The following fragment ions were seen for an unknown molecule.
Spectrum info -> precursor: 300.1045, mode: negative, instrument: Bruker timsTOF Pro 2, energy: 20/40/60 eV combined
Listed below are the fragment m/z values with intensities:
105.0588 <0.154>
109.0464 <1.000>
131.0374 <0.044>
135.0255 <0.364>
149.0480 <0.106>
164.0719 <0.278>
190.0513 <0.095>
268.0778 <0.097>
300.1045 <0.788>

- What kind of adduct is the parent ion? [M-H]-
- Deduce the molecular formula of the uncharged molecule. C17H16FNO3
- What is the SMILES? COC(=O)c1ccc(C)c(NC(=O)Cc2ccc(F)cc2)c1
